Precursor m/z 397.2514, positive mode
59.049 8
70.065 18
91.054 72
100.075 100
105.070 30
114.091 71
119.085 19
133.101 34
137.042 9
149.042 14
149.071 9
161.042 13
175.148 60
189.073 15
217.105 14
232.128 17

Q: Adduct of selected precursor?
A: [M+H]+
Q: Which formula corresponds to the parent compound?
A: C21H36N2O3S
Q: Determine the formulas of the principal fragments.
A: 114.091 C6H12NO+; 100.075 C5H10NO+; 91.054 C7H7+
Q: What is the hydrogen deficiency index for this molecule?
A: 5
Q: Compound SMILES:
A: CC(C)c1cc(C(C)C)c(S(=O)(=O)NCCN2CCOCC2)c(C(C)C)c1
Q: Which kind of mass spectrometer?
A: Orbitrap ID-X
Q: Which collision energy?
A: NCE 60%
